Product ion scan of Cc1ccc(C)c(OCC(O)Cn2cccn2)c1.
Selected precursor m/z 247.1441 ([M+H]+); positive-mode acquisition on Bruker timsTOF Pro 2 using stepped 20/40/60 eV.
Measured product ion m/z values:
+ [0-5%] at m/z 79.055 [C6H7+]; 91.055 [C7H7+]; 95.061 [C5H7N2+]; 103.055 [C8H7+]; 131.050 [C9H7O+]; 133.102 [C10H13+]; 146.073 [C10H10O+].
++ [5-30%] at m/z 69.046 [C3H5N2+]; 77.039 [C6H5+]; 81.045 [C4H5N2+]; 105.070 [C8H9+]; 107.061 [C6H7N2+]; 161.097 [C11H13O+]; 247.145 [C14H19N2O2+].
+++ [30-100%] at m/z 125.071 [C6H9N2O+].
Collision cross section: 158.5
